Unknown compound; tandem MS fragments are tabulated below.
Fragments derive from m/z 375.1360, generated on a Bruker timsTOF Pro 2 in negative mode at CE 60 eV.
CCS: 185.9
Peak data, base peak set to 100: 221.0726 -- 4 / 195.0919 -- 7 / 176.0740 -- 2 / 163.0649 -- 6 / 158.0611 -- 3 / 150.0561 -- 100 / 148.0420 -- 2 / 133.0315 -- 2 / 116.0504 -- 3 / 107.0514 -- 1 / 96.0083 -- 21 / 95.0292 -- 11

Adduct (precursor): [M+HCOO]-
What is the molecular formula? C18H19FN2O3
What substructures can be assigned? amide, imide, benzene ring, aryl fluoride
Annotated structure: CC(C(=O)NCc1ccc(F)cc1)N1C(=O)C2CC=CCC2C1=O
